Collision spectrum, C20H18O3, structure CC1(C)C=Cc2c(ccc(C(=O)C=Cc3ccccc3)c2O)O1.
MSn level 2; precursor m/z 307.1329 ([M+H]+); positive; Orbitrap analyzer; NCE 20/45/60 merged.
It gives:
m/z         intensidade
91.054      3.7
103.054     11.9
129.070     2.9
131.049     11.4
147.080     3.7
149.023     4.5
161.023     9.2
161.060     3.4
185.060     4.2
203.070     44.9
307.133     100.0
